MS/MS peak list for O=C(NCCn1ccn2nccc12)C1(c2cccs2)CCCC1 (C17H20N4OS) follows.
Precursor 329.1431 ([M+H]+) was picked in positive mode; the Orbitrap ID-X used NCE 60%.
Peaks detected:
# TALL, > 30 %
151.0574, 72.0442, 97.0105, 108.0555
# MEDIUM, 5–30 %
67.0541, 222.0949, 81.0445, 44.0494, 138.0913
# SHORT, ≤ 5 %
122.0710
